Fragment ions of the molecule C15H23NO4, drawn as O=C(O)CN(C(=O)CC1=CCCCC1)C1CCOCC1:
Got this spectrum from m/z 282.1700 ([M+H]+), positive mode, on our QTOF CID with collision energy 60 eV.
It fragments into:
over 30%: m/z 67.054 [C5H7+] 81.070 [C6H9+] 93.070 [C7H9+] 95.086 [C7H11+]
5 to 30%: m/z 65.039 [C5H5+] 77.039 [C6H5+] 79.054 [C6H7+] 91.054 [C7H7+]
CCS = 166.8
